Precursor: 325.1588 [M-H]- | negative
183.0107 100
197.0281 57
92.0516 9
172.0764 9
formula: C16H26N2O3S
smiles: N(CC1(C(O)C(C)C)CC1)C(C)c1ccc(S(N)(=O)=O)cc1
instrument: Bruker timsTOF Pro 2
collision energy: 60 eV
ccs: 185.6
